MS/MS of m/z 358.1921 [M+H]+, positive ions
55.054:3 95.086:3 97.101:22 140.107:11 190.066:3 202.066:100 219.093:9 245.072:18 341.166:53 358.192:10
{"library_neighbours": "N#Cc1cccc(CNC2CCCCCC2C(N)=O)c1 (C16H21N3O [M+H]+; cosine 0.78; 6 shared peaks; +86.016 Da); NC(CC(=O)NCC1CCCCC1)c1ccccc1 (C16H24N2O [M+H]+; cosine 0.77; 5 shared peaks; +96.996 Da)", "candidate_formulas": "C13H32N3O4PS (-0.8 ppm), C20H24FN3O2 (-1.2 ppm), C16H33Cl2NO3 (+3.0 ppm), C22H28ClNO (-3.1 ppm), C14H29ClFN3O4 (+4.9 ppm); 24 CHNOPSFCl formulas within 5 ppm", "formula": "C20H24FN3O2", "groups": "amide, primary amine, benzene ring, pyridine, aryl fluoride", "smiles": "c1cncc(Oc2ccc(CNC(=O)C3CCCCC3(C)N)cc2F)c1", "instrument": "Orbitrap ID-X", "collision_energy": "30% (normalized)"}
